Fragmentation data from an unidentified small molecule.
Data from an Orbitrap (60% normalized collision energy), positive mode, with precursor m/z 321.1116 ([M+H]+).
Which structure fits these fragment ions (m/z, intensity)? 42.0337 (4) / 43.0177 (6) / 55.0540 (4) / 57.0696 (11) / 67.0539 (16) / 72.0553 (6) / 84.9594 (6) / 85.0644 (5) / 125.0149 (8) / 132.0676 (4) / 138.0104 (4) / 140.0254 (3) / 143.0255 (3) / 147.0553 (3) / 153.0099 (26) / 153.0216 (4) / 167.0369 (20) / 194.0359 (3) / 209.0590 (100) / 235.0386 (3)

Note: [M+H]+ assumed; M = 321.1116 - 1.0073 = 320.1043 Da.
Formula: C15H17ClN4O2, +1.0 ppm, RDBE 9 (one of 33 candidates at 5 ppm).
Major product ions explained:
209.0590 C9H10ClN4+, loss of C6H8O2
125.0149 C7H6Cl+, loss of C8H12N4O2; chlorobenzyl
85.0644 C5H9O+, loss of C10H9ClN4O
67.0539 C5H7+, loss of C10H11ClN4O2
57.0696 C4H9+, loss of C11H9ClN4O2; butyl cation
43.0177 C2H3O+, loss of C13H15ClN4O
42.0337 C2H4N+, loss of C13H14ClN3O2
In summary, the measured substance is Cn1nc(-c2ccccc2Cl)nc1NC(=O)C1CCOCC1, of composition C15H17ClN4O2.
